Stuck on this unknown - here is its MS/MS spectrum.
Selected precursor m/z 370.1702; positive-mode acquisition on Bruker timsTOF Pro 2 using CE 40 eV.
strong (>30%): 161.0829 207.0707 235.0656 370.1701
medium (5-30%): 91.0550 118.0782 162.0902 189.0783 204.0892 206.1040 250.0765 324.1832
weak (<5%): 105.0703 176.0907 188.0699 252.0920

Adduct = [M+H]+
Neutral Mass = 369.1623
Precursor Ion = C19H24N5OS+
Fragments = 324.1832 C18H22N5O+; 250.0765 C10H12N5OS+; 235.0656 C10H11N4OS+; 207.0707 C9H11N4S+; 204.0892 C9H10N5O+; 189.0783 C9H9N4O+; 162.0902 C10H12NO+; 161.0829 C8H9N4+
Formula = C19H23N5OS
Smiles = CSc1nc2nc(C)c(CC(=O)NCC(C)c3ccccc3)c(C)n2n1
